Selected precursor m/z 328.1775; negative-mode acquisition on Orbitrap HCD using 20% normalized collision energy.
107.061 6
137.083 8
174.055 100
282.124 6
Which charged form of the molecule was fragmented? [M-H]-. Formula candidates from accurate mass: C13H28FNO7 (-0.6 ppm), C14H27ClF3N3 (+0.7 ppm), C17H23N5O2 (-1.2 ppm), C11H29Cl2N7 (-4.2 ppm); 14 CHNOPSFCl formulas within 5 ppm. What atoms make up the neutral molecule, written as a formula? C17H23N5O2.
